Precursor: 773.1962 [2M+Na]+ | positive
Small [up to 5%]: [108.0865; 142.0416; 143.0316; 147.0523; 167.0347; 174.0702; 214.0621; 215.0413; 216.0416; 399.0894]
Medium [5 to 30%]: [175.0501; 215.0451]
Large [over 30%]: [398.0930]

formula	C18H15F2N3O4
fragments	175.0501 C9H7N2O2+
smiles	O=C(O)CC(NC(=O)Cn1c(=O)[nH]c2ccccc21)c1ccc(F)cc1F
instrument	Bruker timsTOF Pro 2
collision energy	60 eV
ccs	266.2
